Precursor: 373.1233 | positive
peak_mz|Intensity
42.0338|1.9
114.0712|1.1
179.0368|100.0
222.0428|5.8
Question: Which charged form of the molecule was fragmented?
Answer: [M+H]+
Question: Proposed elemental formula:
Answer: C16H19ClF2N4O2
Question: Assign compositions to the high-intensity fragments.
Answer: 222.0428 C10H9ClN3O+, 179.0368 C9H8ClN2+
Question: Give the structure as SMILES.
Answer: Cn1c(CNC(=O)N2CCC(F)(F)C(CO)C2)nc2cccc(Cl)c21
Question: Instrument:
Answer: Orbitrap ID-X
Question: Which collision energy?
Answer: 60% (normalized)
